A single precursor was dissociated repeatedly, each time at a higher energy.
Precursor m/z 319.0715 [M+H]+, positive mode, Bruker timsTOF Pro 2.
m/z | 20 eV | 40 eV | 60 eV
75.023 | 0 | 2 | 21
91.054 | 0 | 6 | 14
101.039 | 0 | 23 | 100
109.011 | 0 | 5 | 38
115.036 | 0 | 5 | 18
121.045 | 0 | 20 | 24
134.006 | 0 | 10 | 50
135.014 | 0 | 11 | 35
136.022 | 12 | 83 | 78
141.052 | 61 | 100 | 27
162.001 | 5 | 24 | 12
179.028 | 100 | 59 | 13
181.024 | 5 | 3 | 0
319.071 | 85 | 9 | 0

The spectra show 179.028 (C8H7N2OS+) as the strongest signal at low energy, with 101.039 (C8H5+) taking its place at high energy.
Fragments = 179.028 C8H7N2OS+; 162.001 C8H4NOS+; 141.052 C8H7F2+; 136.022 C7H6NS+; 135.014 C7H5NS+; 134.006 C7H4NS+; 121.045 C8H6F+; 115.036 C6H5F2+
Formula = C16H12F2N2OS
Smiles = CC(NC(=O)c1ccc2ncsc2c1)c1cccc(F)c1F
